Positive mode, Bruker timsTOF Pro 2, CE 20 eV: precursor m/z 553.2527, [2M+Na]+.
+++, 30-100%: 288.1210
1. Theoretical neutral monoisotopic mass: 265.1314
2. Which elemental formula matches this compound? C14H19NO4
3. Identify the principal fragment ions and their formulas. 288.1210 C14H19NNaO4+
